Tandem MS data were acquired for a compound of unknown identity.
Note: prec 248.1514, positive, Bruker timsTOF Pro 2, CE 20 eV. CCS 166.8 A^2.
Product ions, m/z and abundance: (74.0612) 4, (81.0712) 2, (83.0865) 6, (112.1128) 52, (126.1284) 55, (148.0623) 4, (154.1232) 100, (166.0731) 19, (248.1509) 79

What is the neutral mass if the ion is [M+H]+? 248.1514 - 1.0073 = 247.1441 Da.
Got 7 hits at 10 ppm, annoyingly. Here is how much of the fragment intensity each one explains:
C9H18FN5O2 -1.3 ppm, 90%
C12H17N5O +3.3 ppm, 99%
C11H21NO5 +8.7 ppm, 90%
m/z 166.0731 -> C6H8N5O+ (from C12H17N5O); no match within C11H21NO5.
Assigned: C12H17N5O; ppm error +3.3; rings + double bonds 7.
Interpretation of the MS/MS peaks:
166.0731 C6H8N5O+, loss of C6H10
154.1232 C9H16NO+, loss of C3H2N4
148.0623 C6H6N5+, loss of C6H12O
126.1284 C8H16N+, loss of C4H2N4O
112.1128 C7H14N+, loss of C5H4N4O
83.0865 C6H11+, loss of C6H7N5O
74.0612 C3H8NO+, loss of C9H10N4
The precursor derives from 2-(3-cyano-1H-1,2,4-triazol-1-yl)-N-cyclohexyl-N-methylacetamide (C12H17N5O), SMILES n1(CC(=O)N(C)C2CCCCC2)cnc(C#N)n1.
